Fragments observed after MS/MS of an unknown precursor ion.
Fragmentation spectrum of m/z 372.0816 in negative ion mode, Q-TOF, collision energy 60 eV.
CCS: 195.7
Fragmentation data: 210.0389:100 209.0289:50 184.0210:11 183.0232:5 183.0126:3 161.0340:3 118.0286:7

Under [M-H]-, neutral M equals 372.0816 + 1.0073 = 373.0889 Da.
Mass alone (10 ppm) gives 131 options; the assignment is C21H15N3O2S, error +1.0 ppm, RDBE 16.
Product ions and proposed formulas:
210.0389 C13H8NS-, loss of C8H6N2O2
209.0289 C13H7NS-, loss of C8H7N2O2
118.0286 C7H4NO-, loss of C14H10N2OS
Interpreted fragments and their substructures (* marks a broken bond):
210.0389 *c1cc(-c2cccs2)nc2ccccc12
209.0289 *c1cc(-c2cccs2)nc2ccccc12
118.0286 *c1ccc(C(N)=O)cc1
Pretty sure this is N-(4-carbamoylphenyl)-2-(thiophen-2-yl)quinoline-4-carboxamide, C21H15N3O2S, SMILES NC(=O)c1ccc(NC(=O)c2cc(-c3cccs3)nc3ccccc23)cc1.
